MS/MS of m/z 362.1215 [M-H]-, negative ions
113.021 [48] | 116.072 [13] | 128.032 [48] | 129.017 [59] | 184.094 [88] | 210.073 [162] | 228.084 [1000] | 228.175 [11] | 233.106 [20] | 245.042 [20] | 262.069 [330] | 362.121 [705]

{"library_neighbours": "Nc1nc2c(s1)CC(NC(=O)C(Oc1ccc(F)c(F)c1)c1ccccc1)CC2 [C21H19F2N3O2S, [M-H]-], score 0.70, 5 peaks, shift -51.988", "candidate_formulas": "C19H19F2NO4 (+1.5 ppm), C9H26ClN7O2S2 (+2.7 ppm), C18H17N7S (+6.0 ppm), C17H27ClFNS2 (+8.3 ppm); 88 CHNOPSFCl formulas within 10 ppm", "formula": "C19H19F2NO4", "fragments": "262.069 C14H10F2NO2-, 228.084 C11H12F2NO2-, 210.073 C11H10F2NO-, 184.094 C10H12F2N-, 129.017 C6H3F2O-", "smiles": "CC(CNC(=O)C(Oc1ccc(F)c(F)c1)c1ccccc1)CC(=O)O", "instrument": "Bruker timsTOF Pro 2", "collision_energy": "20 eV", "ccs": "185.1"}
